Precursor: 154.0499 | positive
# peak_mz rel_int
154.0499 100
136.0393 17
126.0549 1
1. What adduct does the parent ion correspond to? [M+H]+
2. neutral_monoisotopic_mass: 153.0426
3. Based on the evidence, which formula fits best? C7H7NO3
4. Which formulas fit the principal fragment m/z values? 136.0393 C7H6NO2+
5. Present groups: carboxylic acid, pyridine
6. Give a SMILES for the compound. Cc1ccc(C(=O)O)c(=O)[nH]1
7. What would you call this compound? 2-Hydroxy-6-methylnicotinic acid
8. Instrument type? Orbitrap ID-X
9. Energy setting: NCE 20
